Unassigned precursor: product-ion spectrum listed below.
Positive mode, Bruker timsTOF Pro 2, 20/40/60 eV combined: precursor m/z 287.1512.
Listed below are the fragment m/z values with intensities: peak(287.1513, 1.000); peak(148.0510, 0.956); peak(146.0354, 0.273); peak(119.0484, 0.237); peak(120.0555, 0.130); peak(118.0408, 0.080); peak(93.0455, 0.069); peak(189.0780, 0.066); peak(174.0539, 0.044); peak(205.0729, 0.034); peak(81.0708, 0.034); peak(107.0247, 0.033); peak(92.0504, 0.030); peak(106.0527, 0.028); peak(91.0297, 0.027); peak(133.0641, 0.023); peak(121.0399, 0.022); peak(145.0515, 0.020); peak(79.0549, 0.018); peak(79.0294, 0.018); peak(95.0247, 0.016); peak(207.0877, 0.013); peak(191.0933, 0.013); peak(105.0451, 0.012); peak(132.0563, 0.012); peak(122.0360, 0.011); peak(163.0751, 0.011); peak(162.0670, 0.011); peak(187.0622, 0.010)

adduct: [M+H]+
formula: C15H18N4O2
smiles: O=C(c1cnn2ccncc12)N1CCOCC12CCCC2
